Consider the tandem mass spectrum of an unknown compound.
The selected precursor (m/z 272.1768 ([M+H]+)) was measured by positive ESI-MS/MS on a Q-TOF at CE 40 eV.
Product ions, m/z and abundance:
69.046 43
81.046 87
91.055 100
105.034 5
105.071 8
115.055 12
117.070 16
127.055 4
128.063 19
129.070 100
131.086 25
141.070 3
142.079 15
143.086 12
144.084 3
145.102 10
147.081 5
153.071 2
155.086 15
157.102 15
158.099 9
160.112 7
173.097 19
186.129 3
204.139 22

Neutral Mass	271.1685
Precursor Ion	C16H22N3O+
Fragments	129.070 C10H9+; 91.055 C7H7+; 81.046 C4H5N2+
Formula	C16H21N3O
Rdbe	8
Groups	secondary amine, benzene ring, imidazole
Smiles	C1COCCC1(CNCc1ncc[nH]1)c1ccccc1
